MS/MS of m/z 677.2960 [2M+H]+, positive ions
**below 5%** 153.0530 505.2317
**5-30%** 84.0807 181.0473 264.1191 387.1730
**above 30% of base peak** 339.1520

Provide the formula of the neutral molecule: C17H20F2N2O3
Composition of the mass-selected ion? C34H41F4N4O6+
Known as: 2-({1-[2-(2,4-difluorophenyl)cyclopropanecarbonyl]-3-methylpyrrolidin-3-yl}amino)acetic acid
Structure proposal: CC1(NCC(=O)O)CCN(C(=O)C2CC2c2ccc(F)cc2F)C1
MS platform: Bruker timsTOF Pro 2
Collision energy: 20/40/60 eV combined
Collision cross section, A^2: 244.9
